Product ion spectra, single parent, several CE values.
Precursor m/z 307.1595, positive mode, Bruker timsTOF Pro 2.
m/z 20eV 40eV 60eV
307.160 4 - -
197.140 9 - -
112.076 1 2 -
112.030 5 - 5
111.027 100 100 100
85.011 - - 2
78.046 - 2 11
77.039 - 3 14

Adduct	[M+H]+
Fragments	111.027 C6H7S+, 78.046 C6H6+, 77.039 C6H5+
Formula	C15H22N4OS
Smiles	Cc1ccc(CN2CCC(c3nc(N(C)C)no3)CC2)s1
